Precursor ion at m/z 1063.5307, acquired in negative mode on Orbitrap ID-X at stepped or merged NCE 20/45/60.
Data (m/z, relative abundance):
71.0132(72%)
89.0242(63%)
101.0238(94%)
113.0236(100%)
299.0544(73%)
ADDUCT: [M-H]-
NEUTRAL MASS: 1064.5403
PRECURSOR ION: C51H83O23-
FRAGMENTS: 113.0236 C5H5O3-; 101.0238 C4H5O3-; 71.0132 C3H3O2-
DIAGNOSTIC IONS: 113.0236 = hexuronic-acid or hexose ring fragment
FORMULA: C51H84O23
RDBE: 10
CLASS: Lipids and lipid-like molecules > Steroids and steroid derivatives
NP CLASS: Terpenoids > Steroids
GROUPS: alcohol; glycoside; steroid-type tetracycle
SMILES: OC1C(OCC(C)CCC2(O)OC3CC4C5CC=C6CC(OC7OC(CO)C(O)C(OC8OC(CO)C(O)C(O)C8O)C7OC7OC(C)C(O)C(O)C7O)CCC6(C)C5CCC4(C)C3C2C)OC(CO)C(O)C1O
NAME: Protogracillin
MAIN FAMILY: Dioscoreaceae
